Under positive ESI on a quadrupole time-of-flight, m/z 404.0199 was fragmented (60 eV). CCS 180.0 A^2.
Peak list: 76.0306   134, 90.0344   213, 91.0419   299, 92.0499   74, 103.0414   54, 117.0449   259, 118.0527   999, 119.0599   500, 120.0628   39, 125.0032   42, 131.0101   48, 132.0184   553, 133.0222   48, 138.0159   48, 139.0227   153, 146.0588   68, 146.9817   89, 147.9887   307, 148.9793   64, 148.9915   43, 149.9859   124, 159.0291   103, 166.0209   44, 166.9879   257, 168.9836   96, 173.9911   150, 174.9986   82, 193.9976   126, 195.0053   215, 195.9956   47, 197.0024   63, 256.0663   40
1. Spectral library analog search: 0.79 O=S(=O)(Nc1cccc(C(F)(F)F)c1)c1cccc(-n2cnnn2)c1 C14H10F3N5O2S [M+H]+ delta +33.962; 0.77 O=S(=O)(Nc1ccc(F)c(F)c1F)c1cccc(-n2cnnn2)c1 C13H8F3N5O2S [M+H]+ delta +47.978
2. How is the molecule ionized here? [M+H]+
3. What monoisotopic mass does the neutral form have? 403.0118
4. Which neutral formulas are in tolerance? C14H9ClF3N5O2S (+2.1 ppm), C12H5F4N7O3S (+3.9 ppm), C11H7ClF5N5O4 (+4.8 ppm), C16H12F3NO4S2 (-8.3 ppm); 223 CHNOPSFCl formulas within 10 ppm
5. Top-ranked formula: C14H9ClF3N5O2S
6. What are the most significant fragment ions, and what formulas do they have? 256.0663 C12H10N5S+; 193.9976 C7H4ClF3N+; 173.9911 C7H3ClF2N+; 92.0499 C6H6N+
7. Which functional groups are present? aniline nitrogen; sulfonamide; benzene ring; trifluoromethyl; aryl chloride
8. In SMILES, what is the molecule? O=S(=O)(Nc1ccc(Cl)c(C(F)(F)F)c1)c1cccc(-n2cnnn2)c1
